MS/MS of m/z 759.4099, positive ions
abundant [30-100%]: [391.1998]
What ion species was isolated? [2M+Na]+. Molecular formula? C22H28N2O3. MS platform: Bruker timsTOF Pro 2. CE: 40 eV. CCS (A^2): 268.9.
